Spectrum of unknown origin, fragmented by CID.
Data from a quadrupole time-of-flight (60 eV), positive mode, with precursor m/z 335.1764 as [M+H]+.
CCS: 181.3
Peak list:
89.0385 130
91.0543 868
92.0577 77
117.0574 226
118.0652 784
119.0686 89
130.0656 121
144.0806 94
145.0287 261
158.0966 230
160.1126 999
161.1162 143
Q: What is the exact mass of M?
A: 334.1681
Q: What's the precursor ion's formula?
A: C21H23N2O2+
Q: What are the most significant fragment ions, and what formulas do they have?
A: 160.1126 C11H14N+; 118.0652 C8H8N+; 91.0543 C7H7+
Q: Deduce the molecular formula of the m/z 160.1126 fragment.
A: C11H14N+
Q: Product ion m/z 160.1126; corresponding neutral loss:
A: C10H9NO2
Q: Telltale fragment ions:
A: 91.0543 = benzyl/tropylium
Q: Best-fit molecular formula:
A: C21H22N2O2
Q: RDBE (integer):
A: 12
Q: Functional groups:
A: amide, aniline nitrogen, benzene ring, pyrrolidine, furan
Q: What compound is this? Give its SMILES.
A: CN(Cc1ccccc1N1CCCC1)C(=O)c1cc2ccccc2o1
